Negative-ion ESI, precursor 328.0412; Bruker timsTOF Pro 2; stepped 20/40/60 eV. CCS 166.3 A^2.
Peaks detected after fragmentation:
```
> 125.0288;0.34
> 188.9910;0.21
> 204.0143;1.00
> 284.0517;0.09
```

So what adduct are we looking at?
[M-H]-
Neutral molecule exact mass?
329.0482
Deduce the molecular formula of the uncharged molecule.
C12H12FN3O5S
Assigned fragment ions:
284.0517 C11H11FN3O3S-; 204.0143 C7H7FNO3S-
What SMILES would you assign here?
COc1ccc(S(=O)(=O)Nc2cc(C(=O)O)n(C)n2)cc1F
